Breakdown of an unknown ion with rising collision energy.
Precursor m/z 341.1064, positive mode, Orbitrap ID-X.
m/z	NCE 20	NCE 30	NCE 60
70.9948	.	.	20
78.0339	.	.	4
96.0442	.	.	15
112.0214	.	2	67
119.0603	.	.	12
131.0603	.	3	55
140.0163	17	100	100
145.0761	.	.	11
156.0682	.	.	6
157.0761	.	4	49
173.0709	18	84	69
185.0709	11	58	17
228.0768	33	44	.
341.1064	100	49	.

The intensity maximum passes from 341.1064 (C17H17N4O2S+) at low energy to 140.0163 (C6H6NOS+) at high energy.
1. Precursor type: [M+H]+
2. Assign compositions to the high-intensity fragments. 228.0768 C12H10N3O2+, 185.0709 C11H9N2O+, 173.0709 C10H9N2O+, 157.0761 C10H9N2+, 145.0761 C9H9N2+, 140.0163 C6H6NOS+, 131.0603 C8H7N2+, 119.0603 C7H7N2+
3. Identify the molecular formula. C17H16N4O2S
4. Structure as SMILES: c12ccccn1c(=O)c1c(n2)CCN(C(=O)c2sc(C)nc2C)C1
